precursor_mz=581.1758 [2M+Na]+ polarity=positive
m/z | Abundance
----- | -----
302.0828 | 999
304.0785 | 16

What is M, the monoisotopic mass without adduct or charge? 279.0929
Molecular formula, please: C14H17NO3S
Ion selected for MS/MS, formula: C28H34N2NaO6S2+
MS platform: Bruker timsTOF Pro 2
CE: 40 eV
CCS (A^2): 239.3
